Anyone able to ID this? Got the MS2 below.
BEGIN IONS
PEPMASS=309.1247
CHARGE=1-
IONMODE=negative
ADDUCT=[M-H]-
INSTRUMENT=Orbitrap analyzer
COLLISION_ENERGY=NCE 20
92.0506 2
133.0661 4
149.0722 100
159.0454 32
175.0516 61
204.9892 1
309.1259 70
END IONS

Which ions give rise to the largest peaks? 175.0516 C9H7N2O2-, 159.0454 C10H7O2-, 149.0722 C8H9N2O-
Which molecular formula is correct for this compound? C18H18N2O3
Structure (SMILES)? c1c(NC(=O)C2CCOc3ccccc32)cccc1C(=O)NC
